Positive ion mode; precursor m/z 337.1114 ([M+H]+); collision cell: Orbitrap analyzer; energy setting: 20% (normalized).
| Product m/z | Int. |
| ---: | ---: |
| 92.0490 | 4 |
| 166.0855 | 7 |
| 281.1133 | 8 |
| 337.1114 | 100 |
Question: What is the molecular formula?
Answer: C18H16N4OS
Question: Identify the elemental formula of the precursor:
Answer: C18H17N4OS+
Question: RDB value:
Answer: 13
Question: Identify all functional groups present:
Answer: pyridine; thiophene; pyrimidine
Question: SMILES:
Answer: Cc1cc(C)c2c(n1)sc1c(=O)n(Cc3cccnc3)c(C)nc12
